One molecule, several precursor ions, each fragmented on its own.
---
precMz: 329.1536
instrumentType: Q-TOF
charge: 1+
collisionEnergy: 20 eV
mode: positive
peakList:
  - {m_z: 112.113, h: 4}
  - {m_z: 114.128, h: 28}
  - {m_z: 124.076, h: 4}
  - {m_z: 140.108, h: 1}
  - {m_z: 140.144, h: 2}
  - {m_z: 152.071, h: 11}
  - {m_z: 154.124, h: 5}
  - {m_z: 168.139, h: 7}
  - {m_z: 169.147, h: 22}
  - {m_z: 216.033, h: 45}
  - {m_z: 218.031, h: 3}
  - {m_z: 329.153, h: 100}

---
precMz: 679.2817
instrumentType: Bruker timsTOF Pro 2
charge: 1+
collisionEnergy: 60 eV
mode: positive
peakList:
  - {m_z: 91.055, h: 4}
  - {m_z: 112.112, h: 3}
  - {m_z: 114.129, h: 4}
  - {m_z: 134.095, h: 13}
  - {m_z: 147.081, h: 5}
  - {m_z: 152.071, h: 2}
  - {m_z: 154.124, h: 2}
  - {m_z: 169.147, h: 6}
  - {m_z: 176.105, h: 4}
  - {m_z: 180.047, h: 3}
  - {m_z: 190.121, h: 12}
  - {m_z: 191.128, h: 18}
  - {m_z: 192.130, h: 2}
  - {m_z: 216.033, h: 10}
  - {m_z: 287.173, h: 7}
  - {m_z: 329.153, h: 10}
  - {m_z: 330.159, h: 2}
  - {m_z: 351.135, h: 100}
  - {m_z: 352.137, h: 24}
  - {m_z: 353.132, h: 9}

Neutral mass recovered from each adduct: 328.1463 from 329.1536 as [M+H]+, 328.1462 from 679.2817 as [2M+Na]+.
formula: C15H24N2O4S
fragments: from the [M+H]+ precursor, 216.033 C8H10NO4S+; 169.147 C10H19NO+; 168.139 C10H18NO+; 154.124 C9H16NO+; 114.128 C7H16N+
smiles: CC1CC(C)CN(C(=O)C(C)S(=O)(=O)Cc2cc(C)on2)C1
